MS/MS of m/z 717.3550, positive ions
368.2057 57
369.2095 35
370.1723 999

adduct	[2M+Na]+
formula	C16H24F3N3O2
instrument	Bruker timsTOF Pro 2
collision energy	stepped 20/40/60 eV
ccs	254.6
